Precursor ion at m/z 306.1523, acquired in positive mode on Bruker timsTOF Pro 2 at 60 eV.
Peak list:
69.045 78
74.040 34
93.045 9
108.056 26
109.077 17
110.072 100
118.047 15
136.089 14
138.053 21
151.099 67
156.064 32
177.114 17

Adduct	[M+H]+
Neutral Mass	305.1463
Precursor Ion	C12H19F3N5O+
Fragments	93.045 C5H5N2+
Formula	C12H18F3N5O
Rdbe	5
Groups	alcohol; tertiary amine; aniline nitrogen; piperazine; trifluoromethyl
Smiles	Cc1nnc(N2CCN(CC(O)C(F)(F)F)CC2)nc1C
Name	3-[4-(5,6-dimethyl-1,2,4-triazin-3-yl)piperazin-1-yl]-1,1,1-trifluoropropan-2-ol
